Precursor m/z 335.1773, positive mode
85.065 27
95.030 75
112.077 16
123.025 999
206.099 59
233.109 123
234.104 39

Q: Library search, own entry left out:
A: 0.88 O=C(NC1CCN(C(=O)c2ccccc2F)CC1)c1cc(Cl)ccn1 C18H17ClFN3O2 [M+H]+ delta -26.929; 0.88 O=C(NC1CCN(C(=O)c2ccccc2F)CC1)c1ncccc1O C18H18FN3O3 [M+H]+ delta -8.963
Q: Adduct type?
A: [M+H]+
Q: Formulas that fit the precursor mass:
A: C18H23FN2O3 (+2.3 ppm), C26H22 (-6.4 ppm), C13H21F3N6O (-8.6 ppm), C17H31ClO2S (-9.9 ppm); 40 CHNOPSFCl formulas within 10 ppm
Q: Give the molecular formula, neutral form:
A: C18H23FN2O3
Q: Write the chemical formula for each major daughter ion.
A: 233.109 C13H14FN2O+; 206.099 C12H13FNO+; 123.025 C7H4FO+; 95.030 C6H4F+
Q: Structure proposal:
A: C(=O)(c1ccc(F)cc1)N1CCCC(C(=O)NC2(C)CCOC2)C1
Q: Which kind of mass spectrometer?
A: Bruker timsTOF Pro 2
Q: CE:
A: 40 eV
Q: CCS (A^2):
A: 178.0
